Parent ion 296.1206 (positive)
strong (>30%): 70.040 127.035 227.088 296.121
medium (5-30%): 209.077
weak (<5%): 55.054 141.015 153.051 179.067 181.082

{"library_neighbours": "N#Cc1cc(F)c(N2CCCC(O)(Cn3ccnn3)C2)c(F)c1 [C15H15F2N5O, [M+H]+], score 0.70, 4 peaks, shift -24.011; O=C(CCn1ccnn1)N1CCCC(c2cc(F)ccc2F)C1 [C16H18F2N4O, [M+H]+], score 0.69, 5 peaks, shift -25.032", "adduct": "[M+H]+", "formula": "C14H15F2N3O2", "precursor_ion": "C14H16F2N3O2+", "fragments": "227.088 C12H13F2O2+, 127.035 C7H5F2+, 70.040 C2H4N3+", "rdbe": "8", "smiles": "OCC1COC(Cn2cncn2)(c2ccc(F)cc2F)C1", "instrument": "Orbitrap ID-X", "collision_energy": "NCE 20"}
